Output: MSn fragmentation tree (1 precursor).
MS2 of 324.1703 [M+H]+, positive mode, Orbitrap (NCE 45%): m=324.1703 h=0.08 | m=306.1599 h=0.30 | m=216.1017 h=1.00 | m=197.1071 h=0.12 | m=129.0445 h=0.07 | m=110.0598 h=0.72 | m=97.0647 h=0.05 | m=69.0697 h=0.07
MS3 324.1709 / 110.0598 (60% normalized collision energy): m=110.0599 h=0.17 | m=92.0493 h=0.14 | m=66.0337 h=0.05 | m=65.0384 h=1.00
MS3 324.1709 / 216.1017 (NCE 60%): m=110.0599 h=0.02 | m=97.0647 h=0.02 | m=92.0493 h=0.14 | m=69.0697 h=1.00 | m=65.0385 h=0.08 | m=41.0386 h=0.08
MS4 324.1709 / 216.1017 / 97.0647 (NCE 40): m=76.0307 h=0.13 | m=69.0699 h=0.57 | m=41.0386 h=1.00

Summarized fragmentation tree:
C19H22N3O2+, minus C13H14N2O gives C6H8NO+
C19H22N3O2+, minus C6H8N2 gives C13H14NO2+, minus C7H5NO gives C6H9O+
FORMULA	C19H21N3O2
SMILES	Cc1ccnc(NC(=O)c2cccc(NC(=O)C3CCCC3)c2)c1
